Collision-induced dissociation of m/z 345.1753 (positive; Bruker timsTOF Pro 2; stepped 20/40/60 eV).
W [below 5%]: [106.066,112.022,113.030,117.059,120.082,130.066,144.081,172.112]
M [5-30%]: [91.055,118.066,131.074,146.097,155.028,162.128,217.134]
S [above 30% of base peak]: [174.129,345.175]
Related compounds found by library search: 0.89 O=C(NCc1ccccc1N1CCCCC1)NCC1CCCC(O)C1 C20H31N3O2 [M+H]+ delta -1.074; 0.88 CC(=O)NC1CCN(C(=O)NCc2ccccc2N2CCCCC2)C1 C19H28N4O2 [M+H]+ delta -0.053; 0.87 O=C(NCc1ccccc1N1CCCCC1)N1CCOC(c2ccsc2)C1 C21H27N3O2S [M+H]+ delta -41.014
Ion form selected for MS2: [M+H]+
Neutral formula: C18H24N4OS
Structure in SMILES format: c1ccc(CNC(=O)NCc2scnc2C)c(N2CCCCC2)c1
